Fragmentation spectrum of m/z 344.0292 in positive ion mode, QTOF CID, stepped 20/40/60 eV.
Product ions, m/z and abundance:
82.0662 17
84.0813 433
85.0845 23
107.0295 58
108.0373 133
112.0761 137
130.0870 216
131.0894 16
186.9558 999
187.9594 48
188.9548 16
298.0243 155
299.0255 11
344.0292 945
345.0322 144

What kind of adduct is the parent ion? [M+H]+
Molecular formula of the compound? C14H15BrFNO3
Structure, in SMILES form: CC1(C(=O)O)CCN(C(=O)Cc2ccc(F)c(Br)c2)C1
